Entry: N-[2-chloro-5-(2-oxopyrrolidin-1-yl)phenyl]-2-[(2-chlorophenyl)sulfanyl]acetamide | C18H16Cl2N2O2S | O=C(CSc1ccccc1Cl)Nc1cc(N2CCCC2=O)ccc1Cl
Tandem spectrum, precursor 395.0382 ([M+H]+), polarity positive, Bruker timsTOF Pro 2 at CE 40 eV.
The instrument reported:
strong (>30%): 156.988 [C7H6ClS+] 211.064 [C10H12ClN2O+]
medium (5-30%): 176.095 [C10H12N2O+]
weak (<5%): 126.011 [C6H5ClN+] 175.087 [C10H11N2O+] 193.053 [C10H10ClN2+] 223.064 [C11H12ClN2O+]
